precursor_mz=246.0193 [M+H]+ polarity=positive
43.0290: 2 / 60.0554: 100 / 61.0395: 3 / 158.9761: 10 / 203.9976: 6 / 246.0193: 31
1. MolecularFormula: C9H9Cl2N3O
2. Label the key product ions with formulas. 158.9761 C7H5Cl2+; 60.0554 CH6N3+
3. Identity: guanfacine
4. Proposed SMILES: NC(N)=NC(=O)Cc1c(Cl)cccc1Cl
5. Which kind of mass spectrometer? Orbitrap ID-X
6. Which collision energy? NCE 20
